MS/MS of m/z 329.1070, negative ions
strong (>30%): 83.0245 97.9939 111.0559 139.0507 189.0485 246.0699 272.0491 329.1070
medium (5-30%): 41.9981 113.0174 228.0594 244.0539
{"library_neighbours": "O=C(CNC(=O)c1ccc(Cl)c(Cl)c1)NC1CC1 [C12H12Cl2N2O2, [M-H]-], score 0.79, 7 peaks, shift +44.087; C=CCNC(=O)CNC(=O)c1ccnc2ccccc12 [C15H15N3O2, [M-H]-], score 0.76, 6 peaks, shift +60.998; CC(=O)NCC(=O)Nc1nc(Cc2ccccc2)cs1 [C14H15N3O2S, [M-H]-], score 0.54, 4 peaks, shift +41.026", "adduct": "[M-H]-", "formula": "C16H18N4O2S", "diagnostic_ions": "41.9981 = cyanate", "smiles": "C=CCNC(=O)CNC(=O)c1cccc(-n2ccnc2SC)c1", "instrument": "Orbitrap ID-X", "collision_energy": "NCE 30%"}
